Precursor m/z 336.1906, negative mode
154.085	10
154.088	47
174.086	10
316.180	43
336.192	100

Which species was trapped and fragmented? [M-H]-. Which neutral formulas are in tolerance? C15H26F3N3O2 (+0.5 ppm), C20H29ClFN (+1.8 ppm), C10H24FN9O3 (-2.2 ppm), C13H25F6N3 (+7.7 ppm); 23 CHNOPSFCl formulas within 10 ppm. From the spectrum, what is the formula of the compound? C15H26F3N3O2. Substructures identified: alcohol; tertiary amine; urea; trifluoromethyl. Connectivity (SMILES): O=C(NC1CCCC1CCO)N1CCCN(CC(F)(F)F)CC1. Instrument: Bruker timsTOF Pro 2. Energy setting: 20 eV. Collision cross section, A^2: 174.8.
